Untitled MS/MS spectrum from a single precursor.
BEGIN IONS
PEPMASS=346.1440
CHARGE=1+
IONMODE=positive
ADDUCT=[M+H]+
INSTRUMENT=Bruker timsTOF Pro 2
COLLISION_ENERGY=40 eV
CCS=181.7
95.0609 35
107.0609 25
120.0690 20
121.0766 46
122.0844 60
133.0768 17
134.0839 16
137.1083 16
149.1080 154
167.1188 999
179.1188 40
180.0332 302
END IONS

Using [M+H]+, the arithmetic 346.1440 - 1.0073 gives 345.1367 Da for M.
Formula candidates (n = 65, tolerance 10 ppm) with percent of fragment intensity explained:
C15H19N7OS -1.3 ppm, 100%
C12H17F2N7O3 +1.8 ppm, 100%
C14H23N3O5S +2.6 ppm, 100%
C17H20ClN5O +3.1 ppm, 100%
C16H20N5O2P +3.7 ppm, 100%
Tie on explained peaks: C17H20ClN5O vs C15H19N7OS. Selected C17H20ClN5O at +3.1 ppm, RDBE 10.
Key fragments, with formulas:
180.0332 C8H7ClN3+, loss of C9H14N2O
179.1188 C10H15N2O+, loss of C7H6ClN3
167.1188 C9H15N2O+, loss of C8H6ClN3
149.1080 C9H13N2+, loss of C8H8ClN3O
122.0844 C7H10N2+, loss of C10H11ClN3O
121.0766 C7H9N2+, loss of C10H12ClN3O
95.0609 C5H7N2+, loss of C12H14ClN3O
Fragments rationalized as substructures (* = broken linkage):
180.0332 *CNc1ncc(Cl)c(C)c1C#N
179.1188 *CC1CCCOC1c1nccn1C
167.1188 *C1CCCOC1c1nccn1C
95.0609 *C(*)c1nccn1C
Final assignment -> 5-chloro-4-methyl-2-({[(2R,3S)-2-(1-methyl-1H-imidazol-2-yl)oxan-3-yl]methyl}amino)pyridine-3-carbonitrile, C17H20ClN5O, Cc1c(Cl)cnc(NCC2CCCOC2c2nccn2C)c1C#N
